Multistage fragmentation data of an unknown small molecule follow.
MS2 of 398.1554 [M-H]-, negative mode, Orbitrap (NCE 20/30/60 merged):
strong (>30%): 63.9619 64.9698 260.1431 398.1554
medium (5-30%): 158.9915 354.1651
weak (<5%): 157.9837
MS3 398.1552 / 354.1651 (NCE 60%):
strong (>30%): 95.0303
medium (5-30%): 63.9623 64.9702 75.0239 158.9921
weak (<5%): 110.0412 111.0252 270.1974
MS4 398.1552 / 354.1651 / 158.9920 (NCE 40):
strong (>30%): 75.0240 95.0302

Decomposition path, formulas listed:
C18H25FN3O4S-, minus CO2 gives C17H25FN3O2S-, minus C11H21N3 gives C6H4FO2S-
State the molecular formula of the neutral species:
C18H26FN3O4S
SMILES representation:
N1(CC2CCCCN2C)CCN(S(=O)(=O)c2cc(F)cc(C(=O)O)c2)CC1
